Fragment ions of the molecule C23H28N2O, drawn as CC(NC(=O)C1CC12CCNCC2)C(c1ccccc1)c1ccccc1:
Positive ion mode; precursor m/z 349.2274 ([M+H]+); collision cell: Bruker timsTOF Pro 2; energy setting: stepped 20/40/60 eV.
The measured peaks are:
79.0545;8
81.0701;18
91.0545;52
109.0650;21
110.0965;7
115.0546;9
117.0702;24
138.0917;15
195.1173;33
212.1436;8
320.2018;14
349.2284;100
CCS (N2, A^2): 192.3
